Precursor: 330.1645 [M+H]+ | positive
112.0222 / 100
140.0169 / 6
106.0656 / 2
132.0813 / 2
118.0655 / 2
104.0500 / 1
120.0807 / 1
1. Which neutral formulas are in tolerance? C18H23N3OS (+3.2 ppm), C10H19N9O4 (+3.7 ppm), C10H19F4N7O (-4.5 ppm); 40 CHNOPSFCl formulas within 10 ppm
2. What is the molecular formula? C18H23N3OS
3. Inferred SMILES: CCc1ncc(C(=O)N2CCN(c3ccccc3)CC2CC)s1
4. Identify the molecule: 2-ethyl-1-(2-ethyl-1,3-thiazole-5-carbonyl)-4-phenylpiperazine
5. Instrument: Bruker timsTOF Pro 2
6. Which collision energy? 60 eV
7. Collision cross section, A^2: 184.0
